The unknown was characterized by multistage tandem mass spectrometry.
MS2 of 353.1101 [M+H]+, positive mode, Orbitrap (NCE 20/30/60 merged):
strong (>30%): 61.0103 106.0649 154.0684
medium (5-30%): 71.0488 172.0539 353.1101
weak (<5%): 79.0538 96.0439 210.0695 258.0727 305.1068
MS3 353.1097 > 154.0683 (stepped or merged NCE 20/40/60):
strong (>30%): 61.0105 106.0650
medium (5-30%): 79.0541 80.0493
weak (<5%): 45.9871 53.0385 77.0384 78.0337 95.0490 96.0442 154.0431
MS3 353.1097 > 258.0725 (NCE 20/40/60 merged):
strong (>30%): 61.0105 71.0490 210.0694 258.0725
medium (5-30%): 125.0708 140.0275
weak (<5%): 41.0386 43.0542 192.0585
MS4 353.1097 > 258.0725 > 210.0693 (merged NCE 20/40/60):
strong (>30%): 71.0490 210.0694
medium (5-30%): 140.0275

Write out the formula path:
C15H21N4O2S2+ -(C7H9N3O2S)-> C8H12NS+
C15H21N4O2S2+ -(C5H5NO)-> C10H16N3OS2+ -(CH4S)-> C9H12N3OS+
Assigned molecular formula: C15H20N4O2S2
Which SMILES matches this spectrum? S(C)CCC(C(=O)Nc1nnc(C2CCCO2)s1)n1cccc1
